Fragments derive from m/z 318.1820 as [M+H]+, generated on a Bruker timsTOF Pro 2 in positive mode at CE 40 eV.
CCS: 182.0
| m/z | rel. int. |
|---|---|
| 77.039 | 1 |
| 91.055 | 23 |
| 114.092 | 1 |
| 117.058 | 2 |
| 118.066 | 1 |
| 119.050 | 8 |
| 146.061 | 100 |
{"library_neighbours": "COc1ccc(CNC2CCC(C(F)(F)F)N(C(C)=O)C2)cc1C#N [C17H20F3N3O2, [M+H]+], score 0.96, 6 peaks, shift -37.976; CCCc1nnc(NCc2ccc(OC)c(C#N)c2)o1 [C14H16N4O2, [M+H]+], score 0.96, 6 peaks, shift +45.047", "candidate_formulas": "C17H23N3O3 (+2.5 ppm), C12H24ClN7O (+5.2 ppm), C17H26ClF2N (+8.0 ppm); 22 CHNOPSFCl formulas within 10 ppm", "formula": "C17H23N3O3", "fragments": "146.061 C9H8NO+; 119.050 C8H7O+; 91.055 C7H7+", "diagnostic_ions": "91.055 = benzyl/tropylium", "groups": "amide; methoxy; tertiary amine; nitrile; benzene ring; pyrrolidine", "smiles": "CNC(=O)C1(COC)CCCN1Cc1ccc(OC)c(C#N)c1"}
